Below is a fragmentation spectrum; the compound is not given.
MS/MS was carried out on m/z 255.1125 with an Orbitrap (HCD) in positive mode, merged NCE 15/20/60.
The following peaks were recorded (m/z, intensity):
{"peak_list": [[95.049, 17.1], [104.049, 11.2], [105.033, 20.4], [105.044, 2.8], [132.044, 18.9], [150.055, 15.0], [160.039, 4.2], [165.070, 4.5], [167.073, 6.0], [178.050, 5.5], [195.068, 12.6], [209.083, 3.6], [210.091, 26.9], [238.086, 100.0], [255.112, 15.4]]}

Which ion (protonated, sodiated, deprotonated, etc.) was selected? [M+H]+
Anyone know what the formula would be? C15H14N2O2
Into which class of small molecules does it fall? Benzenoids > Benzene and substituted derivatives > Benzophenones
Structure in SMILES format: NC(=O)Cc1cccc(C(=O)c2ccccc2)c1N
Name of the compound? Nepafenac
